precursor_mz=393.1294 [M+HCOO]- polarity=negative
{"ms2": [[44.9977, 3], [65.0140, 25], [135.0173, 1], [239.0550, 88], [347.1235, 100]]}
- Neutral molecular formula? C16H15F3N6
- Formula, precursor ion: C17H16F3N6O2-
- Formula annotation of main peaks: 347.1235 C16H14F3N6-, 239.0550 C10H6F3N4-
- Candidate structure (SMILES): Cc1c(CNc2cc(C(F)(F)F)nc(-c3cccnc3)n2)cnn1C
- Which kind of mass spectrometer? Orbitrap ID-X
- Energy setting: stepped or merged NCE 15/20/60
